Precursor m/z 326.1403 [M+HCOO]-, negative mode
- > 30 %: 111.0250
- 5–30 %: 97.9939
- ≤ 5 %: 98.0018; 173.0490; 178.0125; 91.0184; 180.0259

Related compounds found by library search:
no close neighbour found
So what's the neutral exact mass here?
281.1427
Which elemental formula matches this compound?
C15H20FNO3
What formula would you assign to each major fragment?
111.0250 C6H4FO-
Mass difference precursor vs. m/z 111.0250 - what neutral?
C10H17NO4
What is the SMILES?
CC(CNC(=O)C1CCOCC1)Oc1ccc(F)cc1
Q: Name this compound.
N-[2-(4-fluorophenoxy)propyl]oxane-4-carboxamide
Which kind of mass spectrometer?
Bruker timsTOF Pro 2
Which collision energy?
40 eV
CCS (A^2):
178.6
